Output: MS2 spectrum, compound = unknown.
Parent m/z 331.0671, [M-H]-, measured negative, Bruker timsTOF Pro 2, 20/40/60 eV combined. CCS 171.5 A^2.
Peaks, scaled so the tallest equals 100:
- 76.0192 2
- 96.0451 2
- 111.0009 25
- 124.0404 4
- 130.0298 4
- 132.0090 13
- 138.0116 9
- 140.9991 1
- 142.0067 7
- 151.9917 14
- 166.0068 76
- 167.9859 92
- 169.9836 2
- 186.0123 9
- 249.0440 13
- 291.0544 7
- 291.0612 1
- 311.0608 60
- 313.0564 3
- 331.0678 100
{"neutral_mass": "332.0739", "precursor_ion": "C14H14ClF2N2O3-", "fragments": "311.0608 C14H13ClFN2O3-; 167.9859 C7H3ClNO2-; 166.0068 C8H5ClNO-", "neutral_losses": "FH (hydrogen fluoride) to 311.0608", "formula": "C14H15ClF2N2O3", "rdbe": "7", "groups": "amide; lactam; benzene ring; aryl chloride", "smiles": "O=C1CCCC(C(=O)Nc2ccc(Cl)cc2OCC(F)F)N1"}
